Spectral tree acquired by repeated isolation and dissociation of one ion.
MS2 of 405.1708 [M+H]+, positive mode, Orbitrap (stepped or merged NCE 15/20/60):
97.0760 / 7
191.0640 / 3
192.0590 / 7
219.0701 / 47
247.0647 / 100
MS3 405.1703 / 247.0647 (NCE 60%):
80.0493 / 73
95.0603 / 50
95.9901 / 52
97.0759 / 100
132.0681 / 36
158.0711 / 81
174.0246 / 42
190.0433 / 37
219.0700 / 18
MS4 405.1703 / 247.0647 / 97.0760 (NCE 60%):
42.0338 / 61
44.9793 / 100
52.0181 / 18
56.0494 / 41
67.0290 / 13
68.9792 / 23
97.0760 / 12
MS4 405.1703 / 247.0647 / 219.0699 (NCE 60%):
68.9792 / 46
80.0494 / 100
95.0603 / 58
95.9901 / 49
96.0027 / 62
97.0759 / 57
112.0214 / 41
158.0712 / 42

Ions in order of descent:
C18H25N6O3S+, minus C7H14N2O2 gives C11H11N4OS+, minus C6H2N2OS gives C5H9N2+
C18H25N6O3S+, minus C7H14N2O2 gives C11H11N4OS+, minus CO gives C10H11N4S+
Molecular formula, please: C18H24N6O3S. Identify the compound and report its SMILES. CCOC(=O)N1CCN(C(=O)CSc2ccc(-n3nc(C)cc3C)nn2)CC1.
